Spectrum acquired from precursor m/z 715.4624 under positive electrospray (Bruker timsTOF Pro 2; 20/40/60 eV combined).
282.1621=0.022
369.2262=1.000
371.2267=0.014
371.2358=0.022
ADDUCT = [2M+Na]+
NEUTRAL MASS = 346.2369
FORMULA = C19H30N4O2
FRAGMENTS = 369.2262 C19H30N4NaO2+
SMILES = CN(C)C(=O)CC1(O)CCCN(Cc2ccc(N3CCCC3)nc2)C1
